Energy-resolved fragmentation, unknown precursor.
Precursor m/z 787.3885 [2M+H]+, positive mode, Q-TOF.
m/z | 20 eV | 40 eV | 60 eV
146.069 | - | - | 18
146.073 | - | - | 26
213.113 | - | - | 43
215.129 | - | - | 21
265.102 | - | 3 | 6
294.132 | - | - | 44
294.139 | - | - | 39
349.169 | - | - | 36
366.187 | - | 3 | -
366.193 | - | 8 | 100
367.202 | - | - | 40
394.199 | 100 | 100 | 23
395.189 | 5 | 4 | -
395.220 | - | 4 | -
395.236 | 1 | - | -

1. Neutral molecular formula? C20H23N7O2
2. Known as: 5-(1-{1-[(3-methyloxetan-3-yl)methyl]-1H-1,2,3-triazole-4-carbonyl}pyrrolidin-2-yl)-3-phenyl-1H-1,2,4-triazole
3. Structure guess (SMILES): CC1(Cn2cc(C(=O)N3CCCC3c3nc(-c4ccccc4)n[nH]3)nn2)COC1
